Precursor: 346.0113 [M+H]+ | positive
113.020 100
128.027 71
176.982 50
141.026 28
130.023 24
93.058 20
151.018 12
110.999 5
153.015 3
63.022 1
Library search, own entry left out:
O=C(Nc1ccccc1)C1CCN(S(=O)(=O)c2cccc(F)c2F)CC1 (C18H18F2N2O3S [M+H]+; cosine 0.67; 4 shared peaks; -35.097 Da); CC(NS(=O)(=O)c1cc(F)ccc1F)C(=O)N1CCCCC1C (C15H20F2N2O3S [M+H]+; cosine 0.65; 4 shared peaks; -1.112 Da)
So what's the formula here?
C14H10ClF2NO3S
Assign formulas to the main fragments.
176.982 C6H3F2O2S+; 128.027 C6H7ClN+; 113.020 C6H3F2+; 110.999 C6H4Cl+; 93.058 C6H7N+
Which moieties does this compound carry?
amide; sulfone; benzene ring; aryl fluoride; aryl chloride
Compound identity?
N-(3-chlorophenyl)-2-(3,4-difluorobenzenesulfonyl)acetamide
Molecular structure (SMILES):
O=C(CS(=O)(=O)c1ccc(F)c(F)c1)Nc1cccc(Cl)c1
Instrument:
Bruker timsTOF Pro 2
Collision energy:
40 eV
CCS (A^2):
171.1
